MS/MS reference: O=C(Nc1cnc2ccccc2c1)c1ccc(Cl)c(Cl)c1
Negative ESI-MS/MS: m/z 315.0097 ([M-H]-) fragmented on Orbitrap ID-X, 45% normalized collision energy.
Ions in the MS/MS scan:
> 30 % | 144.9611 [C6H3Cl2-] 315.0091 [C16H9Cl2N2O-] 169.0401 [C10H5N2O-] 41.9981 [CNO-] 143.0608 [C9H7N2-]
≤ 5 % | 279.0312 [C16H8ClN2O-]
